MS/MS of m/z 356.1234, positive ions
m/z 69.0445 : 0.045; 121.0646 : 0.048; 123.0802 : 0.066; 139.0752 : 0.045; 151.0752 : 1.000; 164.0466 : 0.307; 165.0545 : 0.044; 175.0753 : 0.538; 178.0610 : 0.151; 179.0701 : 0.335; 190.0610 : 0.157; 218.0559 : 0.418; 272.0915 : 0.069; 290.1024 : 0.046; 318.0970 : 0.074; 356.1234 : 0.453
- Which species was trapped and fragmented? [M+H]+
- Formulas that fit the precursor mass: C12H18N7O4P (+0.9 ppm), C13H17F4N3O4 (+1.7 ppm), C18H17N3O5 (-2.0 ppm); 42 CHNOPSFCl formulas within 5 ppm
- Which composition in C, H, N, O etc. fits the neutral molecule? C18H17N3O5
- Structure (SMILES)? COc1ccc(OC)c(C(=O)Cn2cccc(-c3nc(C)no3)c2=O)c1
- Instrument: Orbitrap ID-X
- Collision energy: 30% (normalized)
